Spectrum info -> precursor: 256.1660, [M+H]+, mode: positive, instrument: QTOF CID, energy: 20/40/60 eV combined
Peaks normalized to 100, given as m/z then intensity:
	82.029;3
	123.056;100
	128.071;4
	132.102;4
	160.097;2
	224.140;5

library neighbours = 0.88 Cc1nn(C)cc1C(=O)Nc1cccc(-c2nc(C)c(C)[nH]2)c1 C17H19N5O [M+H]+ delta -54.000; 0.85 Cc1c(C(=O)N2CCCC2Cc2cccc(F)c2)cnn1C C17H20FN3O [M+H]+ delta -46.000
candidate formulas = C12H21N3O3 (+1.7 ppm), C10H23F2N3S (+2.5 ppm), C7H22ClN7O (+5.0 ppm); 7 CHNOPSFCl formulas within 10 ppm
formula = C12H21N3O3
fragments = 224.140 C11H18N3O2+, 132.102 C6H14NO2+, 128.071 C6H10NO2+, 123.056 C6H7N2O+
rdbe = 4
smiles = COCCN(CCOC)C(=O)c1cnn(C)c1C
